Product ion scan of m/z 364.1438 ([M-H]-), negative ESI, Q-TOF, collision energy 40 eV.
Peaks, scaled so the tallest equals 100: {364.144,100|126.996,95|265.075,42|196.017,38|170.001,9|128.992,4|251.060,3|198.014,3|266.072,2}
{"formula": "C18H24ClN3O3", "smiles": "O=C(NC1CCN(CC(=O)N2CCCC2)CC1)c1cc(Cl)ccc1O"}
